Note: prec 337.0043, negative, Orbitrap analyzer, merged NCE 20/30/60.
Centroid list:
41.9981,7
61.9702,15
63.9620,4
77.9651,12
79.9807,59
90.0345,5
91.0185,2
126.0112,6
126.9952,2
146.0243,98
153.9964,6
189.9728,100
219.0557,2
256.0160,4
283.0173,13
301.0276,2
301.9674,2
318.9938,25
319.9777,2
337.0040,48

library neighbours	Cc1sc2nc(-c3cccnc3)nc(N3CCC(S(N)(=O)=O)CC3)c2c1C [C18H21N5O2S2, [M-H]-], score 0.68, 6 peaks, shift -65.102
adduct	[M-H]-
neutral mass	338.0128
formula	C14H11ClN2O4S
smiles	NS(=O)(=O)c1cc(C2(O)NC(=O)c3ccccc32)ccc1Cl
name	chlorthalidone
